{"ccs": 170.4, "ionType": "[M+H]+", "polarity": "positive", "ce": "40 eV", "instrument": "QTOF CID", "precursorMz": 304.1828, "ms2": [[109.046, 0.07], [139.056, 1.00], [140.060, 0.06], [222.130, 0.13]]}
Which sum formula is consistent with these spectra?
C17H22FN3O
Structure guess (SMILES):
COc1cccc(CN2CCCC(n3cc(C)cn3)C2)c1F
